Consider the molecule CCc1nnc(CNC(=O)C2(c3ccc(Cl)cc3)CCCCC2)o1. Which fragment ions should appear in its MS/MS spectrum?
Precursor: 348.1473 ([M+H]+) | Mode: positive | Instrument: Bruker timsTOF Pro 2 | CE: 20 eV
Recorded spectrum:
(99.0552; 8) = C4H7N2O+
(125.0155; 14) = C7H6Cl+
(128.0826; 26) = C5H10N3O+
(193.0783; 100) = C12H14Cl+
(348.1489; 5) = C18H23ClN3O2+
CCS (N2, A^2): 260.3
